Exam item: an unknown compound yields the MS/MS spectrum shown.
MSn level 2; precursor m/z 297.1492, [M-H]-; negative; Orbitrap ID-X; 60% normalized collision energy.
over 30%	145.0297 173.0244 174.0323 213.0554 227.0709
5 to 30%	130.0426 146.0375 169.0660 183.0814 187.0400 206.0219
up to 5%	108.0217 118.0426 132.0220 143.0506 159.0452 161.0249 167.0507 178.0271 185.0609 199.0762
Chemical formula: C19H22O3. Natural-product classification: Shikimates and Phenylpropanoids; Coumarins. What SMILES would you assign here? CC(C)=CCCC(C)=CCc1c(O)ccc2ccc(=O)oc12. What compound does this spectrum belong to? 8-geranylumbelliferone. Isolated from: Atalantia buxifolia, Boronia lanceolata, Boronia inornata.
